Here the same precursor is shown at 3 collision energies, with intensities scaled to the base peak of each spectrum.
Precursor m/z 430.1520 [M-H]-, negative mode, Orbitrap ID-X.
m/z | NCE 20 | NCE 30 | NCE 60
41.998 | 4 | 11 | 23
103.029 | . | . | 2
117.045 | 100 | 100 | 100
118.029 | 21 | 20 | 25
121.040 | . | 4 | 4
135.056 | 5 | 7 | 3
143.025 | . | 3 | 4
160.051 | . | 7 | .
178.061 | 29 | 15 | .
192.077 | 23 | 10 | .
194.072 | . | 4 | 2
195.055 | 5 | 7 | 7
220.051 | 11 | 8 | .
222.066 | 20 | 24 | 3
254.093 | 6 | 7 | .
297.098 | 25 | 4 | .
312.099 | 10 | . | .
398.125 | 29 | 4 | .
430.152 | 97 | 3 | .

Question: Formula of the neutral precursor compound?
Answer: C23H21N5O4
Question: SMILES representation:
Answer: COc1ccccc1C=NNC(=O)c1cccc(C(=O)NN=Cc2ccccc2OC)n1
